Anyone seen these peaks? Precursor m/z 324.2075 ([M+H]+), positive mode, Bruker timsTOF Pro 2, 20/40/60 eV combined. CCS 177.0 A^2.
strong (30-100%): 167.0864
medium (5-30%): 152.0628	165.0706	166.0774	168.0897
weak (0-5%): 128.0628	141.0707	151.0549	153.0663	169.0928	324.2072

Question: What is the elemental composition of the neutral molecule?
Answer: C20H25N3O
Question: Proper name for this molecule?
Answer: 2-[4-(diphenylmethyl)piperazin-1-yl]propanamide
Question: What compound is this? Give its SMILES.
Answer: C1CN(C(c2ccccc2)c2ccccc2)CCN1C(C)C(N)=O
